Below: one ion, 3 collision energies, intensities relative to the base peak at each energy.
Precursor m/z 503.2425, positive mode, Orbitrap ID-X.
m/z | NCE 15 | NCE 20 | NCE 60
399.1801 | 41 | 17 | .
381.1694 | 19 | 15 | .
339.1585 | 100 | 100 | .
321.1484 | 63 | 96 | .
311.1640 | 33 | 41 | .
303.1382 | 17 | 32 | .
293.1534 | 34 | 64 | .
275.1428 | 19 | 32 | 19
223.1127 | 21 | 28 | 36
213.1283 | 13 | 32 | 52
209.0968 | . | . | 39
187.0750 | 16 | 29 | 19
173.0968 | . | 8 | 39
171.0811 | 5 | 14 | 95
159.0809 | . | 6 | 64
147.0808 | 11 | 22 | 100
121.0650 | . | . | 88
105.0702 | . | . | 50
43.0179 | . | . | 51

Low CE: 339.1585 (C21H23O4+) most intense. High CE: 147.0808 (C10H11O+) most intense.
Question: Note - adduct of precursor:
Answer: [M+H]+
Question: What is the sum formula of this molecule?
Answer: C28H35FO7
Question: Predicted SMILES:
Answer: CC(=O)OCC(=O)C12OC3(CCCC3)OC1CC1C3CCC4=CC(=O)C=CC4(C)C3(F)C(O)CC12C
Question: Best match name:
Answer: amcinonide
